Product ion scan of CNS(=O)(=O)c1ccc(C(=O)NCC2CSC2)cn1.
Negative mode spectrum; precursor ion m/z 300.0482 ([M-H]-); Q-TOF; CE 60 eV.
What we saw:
strong (>30%): 63.9626 [O2S-] 64.9708 [HO2S-] 93.9968 [CH4NO2S-]
